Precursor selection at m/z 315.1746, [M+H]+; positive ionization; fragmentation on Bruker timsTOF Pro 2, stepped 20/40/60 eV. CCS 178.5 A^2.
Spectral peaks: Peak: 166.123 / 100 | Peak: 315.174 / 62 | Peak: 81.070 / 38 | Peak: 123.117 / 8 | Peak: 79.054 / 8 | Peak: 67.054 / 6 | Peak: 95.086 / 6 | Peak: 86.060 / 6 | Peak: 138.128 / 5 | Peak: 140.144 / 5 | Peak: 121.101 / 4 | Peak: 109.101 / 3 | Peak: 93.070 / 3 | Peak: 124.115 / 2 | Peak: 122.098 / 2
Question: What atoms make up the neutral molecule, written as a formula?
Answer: C15H26N2O3S
Question: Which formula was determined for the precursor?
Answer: C15H27N2O3S+
Question: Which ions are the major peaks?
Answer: 166.123 C10H16NO+, 123.117 C9H15+, 81.070 C6H9+, 79.054 C6H7+, 67.054 C5H7+
Question: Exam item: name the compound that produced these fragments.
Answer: N-[(1,1-dioxo-1lambda6-thiolan-3-yl)methyl]-2-azaspiro[4.5]decane-2-carboxamide
Question: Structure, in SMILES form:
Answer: C1CCC2(CC1)CCN(C(=O)NCC1CCS(=O)(=O)C1)C2
